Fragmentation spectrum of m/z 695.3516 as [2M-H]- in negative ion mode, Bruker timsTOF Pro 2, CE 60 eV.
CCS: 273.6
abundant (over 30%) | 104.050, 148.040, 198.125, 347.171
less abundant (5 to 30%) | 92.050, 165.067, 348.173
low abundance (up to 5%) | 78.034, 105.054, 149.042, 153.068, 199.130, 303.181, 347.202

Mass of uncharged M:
348.1798
Which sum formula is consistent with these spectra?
C17H24N4O4
PRECURSOR_FORMULA:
C34H47N8O8-
MS2 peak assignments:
198.125 C9H16N3O2-, 165.067 C8H9N2O2-, 148.040 C8H6NO2-, 104.050 C7H6N-, 92.050 C6H6N-
Resolved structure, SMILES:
C1(C(=O)NC(Cc2ccncc2)C(=O)O)CCN(C(=O)N(C)C)CC1
